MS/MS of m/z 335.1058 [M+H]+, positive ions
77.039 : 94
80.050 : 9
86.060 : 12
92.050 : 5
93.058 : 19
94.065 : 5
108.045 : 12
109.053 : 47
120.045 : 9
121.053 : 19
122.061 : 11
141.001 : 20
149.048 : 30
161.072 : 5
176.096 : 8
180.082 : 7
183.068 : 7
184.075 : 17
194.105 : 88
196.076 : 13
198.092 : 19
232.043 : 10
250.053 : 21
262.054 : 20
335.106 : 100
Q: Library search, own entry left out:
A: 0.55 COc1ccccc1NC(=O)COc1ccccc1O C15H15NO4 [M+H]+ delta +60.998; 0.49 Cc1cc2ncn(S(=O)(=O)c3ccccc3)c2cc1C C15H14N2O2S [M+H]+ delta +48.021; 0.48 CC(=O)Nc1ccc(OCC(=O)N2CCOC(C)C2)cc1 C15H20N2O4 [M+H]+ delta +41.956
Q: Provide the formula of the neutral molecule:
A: C16H18N2O4S
Q: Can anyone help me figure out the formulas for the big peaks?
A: 194.105 C10H14N2O2+; 109.053 C6H7NO+; 77.039 C6H5+
Q: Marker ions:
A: 77.039 = phenyl
Q: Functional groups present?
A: amide; aniline nitrogen; sulfonamide; benzene ring
Q: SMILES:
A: CCNC(=O)COc1cccc(NS(=O)(=O)c2ccccc2)c1
Q: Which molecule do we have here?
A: 2-(3-benzenesulfonamidophenoxy)-N-ethylacetamide
Q: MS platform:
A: Bruker timsTOF Pro 2
Q: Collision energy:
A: stepped 20/40/60 eV
Q: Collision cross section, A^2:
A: 174.0
